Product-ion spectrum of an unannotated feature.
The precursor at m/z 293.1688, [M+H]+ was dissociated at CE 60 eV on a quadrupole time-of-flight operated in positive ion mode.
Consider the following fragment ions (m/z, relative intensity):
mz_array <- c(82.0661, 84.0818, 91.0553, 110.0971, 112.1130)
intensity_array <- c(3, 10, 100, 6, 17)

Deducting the [M+H]+ adduct from the precursor gives 293.1688 - 1.0073 = 292.1615 Da.
Mass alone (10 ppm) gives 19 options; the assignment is C16H24N2OS, error +2.0 ppm, RDBE 6.
Explaining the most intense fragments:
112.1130 C7H14N+, loss of C9H11NOS
110.0971 C7H12N+, loss of C9H13NOS
91.0553 C7H7+, loss of C9H18N2OS; benzyl/tropylium
84.0818 C5H10N+, loss of C11H15NOS; tetrahydropyridinium (piperidine type)
82.0661 C5H8N+, loss of C11H17NOS
Portions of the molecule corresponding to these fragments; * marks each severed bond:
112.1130 *C1CCN(CC)CC1
110.0971 *C1CCN(CC)CC1
91.0553 *Cc1ccccc1
82.0661 *C1CCN(*)CC1
Assigned: 2-(benzylsulfanyl)-N-(1-ethylpiperidin-4-yl)acetamide / C16H24N2OS / CCN1CCC(NC(=O)CSCc2ccccc2)CC1
